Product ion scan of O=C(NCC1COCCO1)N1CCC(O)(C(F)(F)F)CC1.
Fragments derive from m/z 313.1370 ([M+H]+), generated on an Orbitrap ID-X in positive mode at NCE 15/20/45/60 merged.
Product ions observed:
M/Z | 56.013 | 77.020 | 115.035 | 132.062 | 135.042 | 170.079 | 196.058 | 313.137
INTENSITY | 17 | 11 | 27 | 10 | 12 | 16 | 26 | 100
ann | C2H2NO+ | C3H3F2+ | C6H5F2+ | C6H8F2N+ | C6H6F3+ | C6H11F3NO+ | C7H9F3NO2+ | C12H20F3N2O4+
